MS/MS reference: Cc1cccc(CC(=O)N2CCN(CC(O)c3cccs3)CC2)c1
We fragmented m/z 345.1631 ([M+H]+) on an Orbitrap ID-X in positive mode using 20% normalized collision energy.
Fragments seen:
{149.059, 61.0}; {195.095, 18.1} <C10H15N2S+>; {231.149, 2.3} <C14H19N2O+>; {327.153, 100.0} <C19H23N2OS+>; {345.161, 14.1}
